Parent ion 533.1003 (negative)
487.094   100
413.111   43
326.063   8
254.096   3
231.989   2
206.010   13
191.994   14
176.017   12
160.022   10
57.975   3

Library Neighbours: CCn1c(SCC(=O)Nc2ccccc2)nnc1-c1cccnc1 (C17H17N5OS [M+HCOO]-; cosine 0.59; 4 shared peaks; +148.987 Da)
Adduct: [M+HCOO]-
Formula: C22H24N4O3S3
Rdbe: 13
Smiles: CS(=O)(=O)N1CCN(c2ccccc2NC(=O)CSc2nc(-c3ccccc3)cs2)CC1
Instrument: Orbitrap ID-X
Collision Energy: NCE 20%
